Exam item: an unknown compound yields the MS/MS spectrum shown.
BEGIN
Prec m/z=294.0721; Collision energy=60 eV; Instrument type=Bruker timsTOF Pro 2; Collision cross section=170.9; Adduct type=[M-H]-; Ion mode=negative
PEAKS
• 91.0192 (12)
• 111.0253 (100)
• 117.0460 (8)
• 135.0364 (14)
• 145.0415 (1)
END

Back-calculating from [M-H]-, 294.0721 + 1.0073 yields a neutral mass of 295.0794 Da.
Elemental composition C13H14FN3O2S (+1.0 ppm, RDBE 8), picked from 41 formulas within 10 ppm.
Main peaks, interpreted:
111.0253 C6H4FO-, loss of C7H9N3OS
91.0192 C6H3O-, loss of C7H10FN3OS
Suggested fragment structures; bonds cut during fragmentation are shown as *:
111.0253 *Oc1ccccc1F
91.0192 *Oc1ccccc1*
With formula C13H14FN3O2S, the structure that explains the spectrum is CC(C)c1nnc(NC(=O)COc2ccccc2F)s1.
